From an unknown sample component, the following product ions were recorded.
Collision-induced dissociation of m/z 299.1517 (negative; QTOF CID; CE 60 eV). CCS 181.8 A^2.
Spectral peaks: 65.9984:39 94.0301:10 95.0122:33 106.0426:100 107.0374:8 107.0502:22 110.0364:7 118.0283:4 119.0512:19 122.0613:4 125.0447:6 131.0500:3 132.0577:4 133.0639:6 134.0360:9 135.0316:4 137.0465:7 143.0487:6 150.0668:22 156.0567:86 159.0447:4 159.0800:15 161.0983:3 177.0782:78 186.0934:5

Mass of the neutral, [M-H]- basis: 299.1517 + 1.0073 = 300.1590 Da
Accurate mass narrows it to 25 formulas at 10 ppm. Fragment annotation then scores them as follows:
C16H20N4O2 +1.2 ppm, 99%
C11H21ClN8 +4.0 ppm, 82%
C14H25N2O3P -4.3 ppm, 95%
C15H25ClN2O2 -4.9 ppm, 90%
C9H17FN10O +6.3 ppm, 83%
Scoring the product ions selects C16H20N4O2 (mass error +1.2 ppm, RDBE 9).
So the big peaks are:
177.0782 C8H9N4O-, loss of C8H10O
159.0800 C11H11O-, loss of C5H8N4O
150.0668 C7H8N3O-, loss of C9H11NO
119.0512 C8H7O-, loss of C8H12N4O
107.0502 C7H7O-, loss of C9H12N4O
The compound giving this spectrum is 4-[(2-methoxyphenyl)methyl]-1-(1H-1,2,3-triazole-4-carbonyl)piperidine, C16H20N4O2, SMILES COc1ccccc1CC1CCN(C(=O)c2c[nH]nn2)CC1.
